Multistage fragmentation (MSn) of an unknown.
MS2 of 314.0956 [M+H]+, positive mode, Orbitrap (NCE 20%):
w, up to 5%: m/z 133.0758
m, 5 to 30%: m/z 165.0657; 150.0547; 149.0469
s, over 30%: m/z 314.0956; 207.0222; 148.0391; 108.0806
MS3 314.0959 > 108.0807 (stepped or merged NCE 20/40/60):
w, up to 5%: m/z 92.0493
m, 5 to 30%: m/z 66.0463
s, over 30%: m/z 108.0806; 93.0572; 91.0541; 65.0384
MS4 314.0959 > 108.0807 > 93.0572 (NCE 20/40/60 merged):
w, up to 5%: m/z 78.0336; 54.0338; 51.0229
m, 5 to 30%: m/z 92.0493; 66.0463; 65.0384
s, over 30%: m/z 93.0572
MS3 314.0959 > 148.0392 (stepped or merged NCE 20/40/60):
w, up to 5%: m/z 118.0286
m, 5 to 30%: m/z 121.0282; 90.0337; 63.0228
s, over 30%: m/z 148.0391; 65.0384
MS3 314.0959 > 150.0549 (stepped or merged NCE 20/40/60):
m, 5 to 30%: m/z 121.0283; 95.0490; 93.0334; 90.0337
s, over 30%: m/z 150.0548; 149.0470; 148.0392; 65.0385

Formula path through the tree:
C16H16N3O2S+ -(C9H6N2O2S)-> C7H10N+ -(CH3)-> C6H7N+
C16H16N3O2S+ -(C8H10N2S)-> C8H6NO2+
C16H16N3O2S+ -(C8H8N2S)-> C8H8NO2+
1. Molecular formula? C16H15N3O2S
2. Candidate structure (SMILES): Cc1cccc(NC(=S)NN=Cc2ccc3c(c2)OCO3)c1
3. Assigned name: 1,3-benzodioxole-5-carbaldehyde N-(3-methylphenyl)thiosemicarbazone
